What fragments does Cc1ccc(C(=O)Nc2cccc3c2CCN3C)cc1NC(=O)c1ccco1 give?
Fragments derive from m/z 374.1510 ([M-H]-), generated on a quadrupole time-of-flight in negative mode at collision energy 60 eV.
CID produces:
67.0191;83 "C4H3O-"
131.0369;13 "C8H5NO-"
131.0615;4 "C8H7N2-"
132.0452;49 "C8H6NO-"
145.0757;7 "C9H9N2-"
157.0404;37 "C9H5N2O-"
173.0713;5 "C10H9N2O-"
290.0929;100 "C17H12N3O2-"
291.1062;9
306.1236;14 "C18H16N3O2-"
